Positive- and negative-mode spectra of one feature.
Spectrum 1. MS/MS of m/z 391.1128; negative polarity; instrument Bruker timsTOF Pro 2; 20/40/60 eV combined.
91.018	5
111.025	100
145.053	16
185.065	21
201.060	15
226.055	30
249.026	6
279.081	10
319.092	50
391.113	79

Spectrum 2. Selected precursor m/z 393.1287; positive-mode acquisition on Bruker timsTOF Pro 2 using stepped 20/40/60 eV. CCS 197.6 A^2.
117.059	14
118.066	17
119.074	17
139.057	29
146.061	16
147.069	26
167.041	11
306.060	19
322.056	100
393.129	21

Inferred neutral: 392.1201 from 391.1128 as [M-H]-; 392.1214 from 393.1287 as [M+H]+
{"formula": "C19H21FN2O4S", "fragments": "from the [M-H]- precursor, 319.092 C16H16FN2O2S-; 279.081 C13H15N2O3S-; 226.055 C10H12NO3S-; 145.053 C9H7NO-; 111.025 C6H4FO-", "smiles": "CC(Oc1cccc(F)c1)C(=O)Nc1ccc(S(=O)(=O)N(C)C2CC2)cc1"}
